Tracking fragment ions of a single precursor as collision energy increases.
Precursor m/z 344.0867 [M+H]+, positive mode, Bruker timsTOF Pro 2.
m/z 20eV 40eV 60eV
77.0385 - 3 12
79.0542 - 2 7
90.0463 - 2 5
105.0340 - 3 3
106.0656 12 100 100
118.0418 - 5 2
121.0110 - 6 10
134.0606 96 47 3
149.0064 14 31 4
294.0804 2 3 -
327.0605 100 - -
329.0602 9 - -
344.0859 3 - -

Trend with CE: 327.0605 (C17H12FN2O2S+) dominant early, 106.0656 (C7H8N+) dominant late.
FRAGMENTS: 327.0605 C17H12FN2O2S+, 106.0656 C7H8N+, 77.0385 C6H5+
FORMULA: C17H14FN3O2S
SMILES: o1c(Cc2ccccc2F)nnc1SCc1ccc(C(N)=O)cc1
NAME: 4-[({5-[(2-fluorophenyl)methyl]-1,3,4-oxadiazol-2-yl}sulfanyl)methyl]benzamide
